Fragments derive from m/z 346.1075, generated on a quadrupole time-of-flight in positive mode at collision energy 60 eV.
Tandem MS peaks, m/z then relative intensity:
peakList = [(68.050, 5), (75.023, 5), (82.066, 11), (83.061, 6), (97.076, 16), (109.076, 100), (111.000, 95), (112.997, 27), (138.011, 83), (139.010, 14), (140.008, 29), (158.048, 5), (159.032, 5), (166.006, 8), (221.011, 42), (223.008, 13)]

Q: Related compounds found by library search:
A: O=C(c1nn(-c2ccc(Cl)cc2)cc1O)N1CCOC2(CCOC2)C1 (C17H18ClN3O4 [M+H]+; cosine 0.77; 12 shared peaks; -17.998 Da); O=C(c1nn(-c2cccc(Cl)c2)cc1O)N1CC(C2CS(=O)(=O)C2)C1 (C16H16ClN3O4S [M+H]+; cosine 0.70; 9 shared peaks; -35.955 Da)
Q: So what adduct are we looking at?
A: [M+H]+
Q: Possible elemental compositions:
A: C21H15NO4 (+0.3 ppm), C16H16ClN5O2 (+2.8 ppm), C9H21FN5O4PS (-9.8 ppm); 80 CHNOPSFCl formulas within 10 ppm
Q: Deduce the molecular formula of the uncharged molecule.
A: C16H16ClN5O2
Q: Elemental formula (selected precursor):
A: C16H17ClN5O2+
Q: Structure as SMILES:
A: c1(CCNC(=O)c2nn(-c3ccc(Cl)cc3)cc2O)ccnn1C
Q: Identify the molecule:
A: 1-(4-chlorophenyl)-4-hydroxy-N-[2-(1-methyl-1H-pyrazol-5-yl)ethyl]-1H-pyrazole-3-carboxamide
